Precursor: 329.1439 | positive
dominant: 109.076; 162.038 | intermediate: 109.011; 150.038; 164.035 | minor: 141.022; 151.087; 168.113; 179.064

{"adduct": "[M+H]+", "candidate_formulas": "C17H20N4OS (+2.6 ppm), C13H26ClFN2O2S (-6.5 ppm), C10H17FN10S (+7.3 ppm), C9H19ClF2N8O (+8.5 ppm); 50 CHNOPSFCl formulas within 10 ppm", "formula": "C17H20N4OS", "precursor_ion": "C17H21N4OS+", "groups": "amide, benzene ring, pyrazole, thiazole", "smiles": "n1c(CCNC(=O)CCc2cn(C)nc2C)sc2ccccc12", "instrument": "Bruker timsTOF Pro 2", "collision_energy": "40 eV", "ccs": "172.3"}
